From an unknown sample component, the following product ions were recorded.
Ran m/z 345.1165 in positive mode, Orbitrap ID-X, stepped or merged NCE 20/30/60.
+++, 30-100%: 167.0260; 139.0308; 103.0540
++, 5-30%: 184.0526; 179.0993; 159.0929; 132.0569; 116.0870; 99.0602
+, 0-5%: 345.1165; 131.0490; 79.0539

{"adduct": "[M+H]+", "formula": "C16H19ClF2N2O2", "smiles": "O=C(NC1CCC(F)(F)CC1)NC1CCOc2c(Cl)cccc21"}
